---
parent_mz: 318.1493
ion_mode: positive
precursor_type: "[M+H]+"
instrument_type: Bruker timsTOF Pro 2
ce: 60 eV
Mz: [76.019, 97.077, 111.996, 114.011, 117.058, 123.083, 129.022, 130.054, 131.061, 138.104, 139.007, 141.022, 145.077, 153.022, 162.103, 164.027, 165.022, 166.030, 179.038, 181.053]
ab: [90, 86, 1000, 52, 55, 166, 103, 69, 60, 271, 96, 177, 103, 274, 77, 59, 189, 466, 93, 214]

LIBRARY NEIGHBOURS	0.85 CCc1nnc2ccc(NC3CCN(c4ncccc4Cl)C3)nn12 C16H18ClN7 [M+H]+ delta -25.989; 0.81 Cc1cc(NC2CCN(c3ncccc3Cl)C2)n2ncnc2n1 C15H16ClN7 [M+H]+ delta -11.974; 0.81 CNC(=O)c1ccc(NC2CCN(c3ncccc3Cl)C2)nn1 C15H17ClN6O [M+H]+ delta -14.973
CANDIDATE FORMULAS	C15H25Cl2N3 (-1.7 ppm), C16H20ClN5 (+4.1 ppm), C18H23NO2S (-9.2 ppm), C12H22F3NO5 (-9.4 ppm); 41 CHNOPSFCl formulas within 10 ppm
FORMULA	C16H20ClN5
PRECURSOR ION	C16H21ClN5+
GROUPS	pyridine, pyrrolidine, pyrimidine, aryl chloride
SMILES	CCc1cc(NC2CCN(c3ncccc3Cl)C2)nc(C)n1
